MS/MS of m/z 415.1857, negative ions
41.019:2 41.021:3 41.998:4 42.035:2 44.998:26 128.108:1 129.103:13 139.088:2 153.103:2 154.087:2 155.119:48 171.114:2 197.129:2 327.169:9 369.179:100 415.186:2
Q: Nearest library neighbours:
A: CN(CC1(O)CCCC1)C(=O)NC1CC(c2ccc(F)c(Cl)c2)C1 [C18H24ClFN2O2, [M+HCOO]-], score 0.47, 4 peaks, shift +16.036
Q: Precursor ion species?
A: [M+HCOO]-
Q: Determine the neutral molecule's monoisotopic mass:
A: 370.1868
Q: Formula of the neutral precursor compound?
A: C19H25F3N2O2
Q: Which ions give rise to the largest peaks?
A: 369.179 C19H24F3N2O2-; 155.119 C8H15N2O-; 129.103 C6H13N2O-
Q: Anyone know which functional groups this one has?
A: amide; benzene ring; trifluoromethyl
Q: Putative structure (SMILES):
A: CCC(C)C(NC(C)=O)C(=O)NC1CC(c2ccc(C(F)(F)F)cc2)C1
Q: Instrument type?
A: Orbitrap ID-X, MSn scans merged into one pseudo-MS2
Q: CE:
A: merged NCE 15/20/40/60
